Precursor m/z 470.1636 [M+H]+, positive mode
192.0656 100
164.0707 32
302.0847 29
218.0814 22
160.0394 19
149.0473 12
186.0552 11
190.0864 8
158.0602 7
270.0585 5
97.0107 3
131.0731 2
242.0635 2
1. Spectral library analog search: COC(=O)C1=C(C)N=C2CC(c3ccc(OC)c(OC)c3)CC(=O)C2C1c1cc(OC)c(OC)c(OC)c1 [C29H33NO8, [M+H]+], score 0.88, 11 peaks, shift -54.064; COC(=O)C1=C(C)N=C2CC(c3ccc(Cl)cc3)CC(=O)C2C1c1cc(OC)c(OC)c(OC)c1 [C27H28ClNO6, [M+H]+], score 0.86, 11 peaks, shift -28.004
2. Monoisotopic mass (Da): 469.1559
3. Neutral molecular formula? C25H27NO6S
4. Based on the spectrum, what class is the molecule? Phenylquinolines
5. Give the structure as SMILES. COC(=O)C1=C(C)NC2=C(C(=O)CC(c3cccs3)C2)C1c1ccc(OC)c(OC)c1OC
6. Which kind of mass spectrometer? Orbitrap ID-X
7. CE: NCE 60
